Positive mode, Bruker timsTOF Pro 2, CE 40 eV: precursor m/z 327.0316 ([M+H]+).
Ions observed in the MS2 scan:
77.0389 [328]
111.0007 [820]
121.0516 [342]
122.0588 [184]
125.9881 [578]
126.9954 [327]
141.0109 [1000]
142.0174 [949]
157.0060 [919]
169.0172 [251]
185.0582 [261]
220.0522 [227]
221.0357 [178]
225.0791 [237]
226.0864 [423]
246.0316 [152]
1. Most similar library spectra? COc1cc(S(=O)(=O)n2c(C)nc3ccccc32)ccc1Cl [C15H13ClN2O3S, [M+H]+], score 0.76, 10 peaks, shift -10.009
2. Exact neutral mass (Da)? 326.0240
3. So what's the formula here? C12H11ClN4O3S
4. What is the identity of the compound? 3-chloro-N-(4-cyano-3-methyl-1H-pyrazol-5-yl)-4-methoxybenzene-1-sulfonamide
5. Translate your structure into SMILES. C(#N)c1c(C)n[nH]c1NS(=O)(=O)c1ccc(OC)c(Cl)c1
